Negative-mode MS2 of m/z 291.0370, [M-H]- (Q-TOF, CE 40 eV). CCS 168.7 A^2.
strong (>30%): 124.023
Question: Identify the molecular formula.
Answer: C14H13ClN2OS
Question: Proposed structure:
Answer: Cc1cccc(Cl)c1NC(=O)c1cnc(C2CC2)s1
